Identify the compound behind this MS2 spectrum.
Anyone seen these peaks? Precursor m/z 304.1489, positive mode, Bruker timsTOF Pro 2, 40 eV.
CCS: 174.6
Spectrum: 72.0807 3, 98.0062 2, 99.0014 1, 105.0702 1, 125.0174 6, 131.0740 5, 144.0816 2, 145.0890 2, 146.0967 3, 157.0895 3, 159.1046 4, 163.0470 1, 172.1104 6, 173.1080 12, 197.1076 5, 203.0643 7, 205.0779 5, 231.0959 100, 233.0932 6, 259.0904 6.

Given [M+H]+, one obtains M = 304.1489 - 1.0073 = 303.1416 Da.
Elemental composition C16H21N3OS (+3.6 ppm, RDBE 8), picked from 29 formulas within 10 ppm.
Going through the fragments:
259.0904 C14H15N2OS+, loss of dimethylamine or ethylamine (C2H7N)
231.0959 C13H15N2S+, loss of C3H7NO
205.0779 C11H13N2S+, loss of C5H9NO
203.0643 C11H11N2S+, loss of C5H11NO
173.1080 C11H13N2+, loss of C5H9NOS
125.0174 C5H5N2S+, loss of C11H17NO
72.0807 C4H10N+, loss of C12H12N2OS
Identified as c1(SC(C)C(=O)N(C)C)nccn1-c1cc(C)cc(C)c1 (molecular formula C16H21N3OS).
